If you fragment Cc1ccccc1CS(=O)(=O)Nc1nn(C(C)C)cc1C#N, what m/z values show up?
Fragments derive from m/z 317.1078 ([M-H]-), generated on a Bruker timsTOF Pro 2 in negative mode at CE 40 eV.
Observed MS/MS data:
pk 77.015 21 C4HN2-, pk 90.011 96 C4N3-, pk 105.046 26 C6H5N2-, pk 106.029 259, pk 106.042 228, pk 133.052 999 C6H5N4-, pk 148.075 96
